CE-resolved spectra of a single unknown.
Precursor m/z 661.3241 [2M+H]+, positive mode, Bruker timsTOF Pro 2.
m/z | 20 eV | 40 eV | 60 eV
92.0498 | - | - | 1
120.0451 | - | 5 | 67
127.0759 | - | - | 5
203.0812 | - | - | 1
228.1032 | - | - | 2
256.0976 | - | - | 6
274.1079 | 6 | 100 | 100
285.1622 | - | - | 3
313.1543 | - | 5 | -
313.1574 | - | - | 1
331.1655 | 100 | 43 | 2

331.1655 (C18H23N2O4+) rules the low-energy spectrum, and 274.1079 (C15H16NO4+) rules the high-energy one.
Question: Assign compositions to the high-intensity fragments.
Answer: 331.1655 C18H23N2O4+; 274.1079 C15H16NO4+; 120.0451 C7H6NO+
Question: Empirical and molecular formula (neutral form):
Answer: C18H22N2O4
Question: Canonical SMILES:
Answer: O=C(CC1(C(=O)O)CCCC1)Nc1ccc(C(=O)NC2CC2)cc1
